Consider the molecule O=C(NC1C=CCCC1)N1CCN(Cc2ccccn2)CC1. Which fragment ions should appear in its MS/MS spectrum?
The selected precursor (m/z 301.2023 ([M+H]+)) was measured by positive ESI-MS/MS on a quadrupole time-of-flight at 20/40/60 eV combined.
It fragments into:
178.1345;100 "C10H16N3+"
176.1186;3 "C10H14N3+"
135.0922;14 "C8H11N2+"
121.0764;2 "C7H9N2+"
99.0922;13 "C5H11N2+"
92.0499;7 "C6H6N+"
84.0686;3 "C4H8N2+"
81.0700;4 "C6H9+"
70.0655;3 "C4H8N+"
Ion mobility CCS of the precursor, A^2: 174.0
